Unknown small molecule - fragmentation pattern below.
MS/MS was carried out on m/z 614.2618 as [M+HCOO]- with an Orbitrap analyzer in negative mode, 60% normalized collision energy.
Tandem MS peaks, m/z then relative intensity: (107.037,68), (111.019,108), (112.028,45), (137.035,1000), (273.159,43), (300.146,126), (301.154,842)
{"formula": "C32H35N5O5", "smiles": "COc1ccc(C2(CNC(=O)C(Cc3c[nH]c4ccccc34)NC(=O)Nc3ccc([N+](=O)[O-])cc3)CCCCC2)cc1", "name": "ML-18"}
